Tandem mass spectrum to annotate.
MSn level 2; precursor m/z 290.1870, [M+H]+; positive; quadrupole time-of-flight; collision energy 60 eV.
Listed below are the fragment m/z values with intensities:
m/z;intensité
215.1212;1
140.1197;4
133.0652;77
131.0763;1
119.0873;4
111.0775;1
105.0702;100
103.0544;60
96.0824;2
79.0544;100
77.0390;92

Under [M+H]+, neutral M equals 290.1870 - 1.0073 = 289.1797 Da.
9 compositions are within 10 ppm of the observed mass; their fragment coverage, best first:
C16H23N3O2 +2.4 ppm, 100%
C9H23N9S 0.0 ppm, 69%
C9H20FN9O +7.7 ppm, 69%
C16H23N3O2 was retained as the molecular formula: +2.4 ppm, RDBE 7, best fragment agreement.
The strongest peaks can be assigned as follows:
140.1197 C7H14N3+, loss of C9H10O2
133.0652 C9H9O+, loss of C7H15N3O
105.0702 C8H9+, loss of C8H15N3O2
103.0544 C8H7+, loss of C8H17N3O2
79.0544 C6H7+, loss of C10H17N3O2
77.0390 C6H5+, loss of C10H19N3O2; phenyl
Parts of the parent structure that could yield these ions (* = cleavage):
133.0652 *C(=O)c1ccc(CC)cc1
105.0702 *c1ccc(CC)cc1
103.0544 *c1ccc(CC)cc1
79.0544 *c1ccc(*)cc1
Confirmed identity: {[1-(4-ethylbenzoyl)piperidin-2-yl]methyl}urea, C16H23N3O2, CCc1ccc(C(=O)N2CCCCC2CNC(N)=O)cc1
